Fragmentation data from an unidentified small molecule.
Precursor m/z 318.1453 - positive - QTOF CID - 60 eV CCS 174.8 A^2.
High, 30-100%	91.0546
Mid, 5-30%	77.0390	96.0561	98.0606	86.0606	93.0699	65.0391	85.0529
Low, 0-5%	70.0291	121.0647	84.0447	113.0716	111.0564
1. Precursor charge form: [M+H]+
2. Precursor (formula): C16H20N3O4+
3. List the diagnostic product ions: 77.0390 = phenyl
4. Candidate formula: C16H19N3O4
5. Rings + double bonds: 9
6. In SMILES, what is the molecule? Cc1ccc(OCC(=O)N2CCOC(c3noc(C)n3)C2)cc1
